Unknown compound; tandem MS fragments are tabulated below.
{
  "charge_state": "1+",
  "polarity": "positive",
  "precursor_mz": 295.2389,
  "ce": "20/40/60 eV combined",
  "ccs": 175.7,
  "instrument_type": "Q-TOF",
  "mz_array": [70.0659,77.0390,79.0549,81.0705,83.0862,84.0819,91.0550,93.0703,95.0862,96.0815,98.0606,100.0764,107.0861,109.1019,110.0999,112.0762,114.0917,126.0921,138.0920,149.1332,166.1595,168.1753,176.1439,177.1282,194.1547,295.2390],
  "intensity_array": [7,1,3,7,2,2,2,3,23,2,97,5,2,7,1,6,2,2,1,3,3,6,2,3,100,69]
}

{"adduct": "[M+H]+", "fragments": "194.1547 C12H20NO+; 168.1753 C11H22N+; 112.0762 C6H10NO+; 109.1019 C8H13+; 98.0606 C5H8NO+; 95.0862 C7H11+; 81.0705 C6H9+; 70.0659 C4H8N+", "formula": "C17H30N2O2", "rdbe": "4", "smiles": "O=C(NC1CCOCC1)N1CCCC1CC1CCCCC1"}
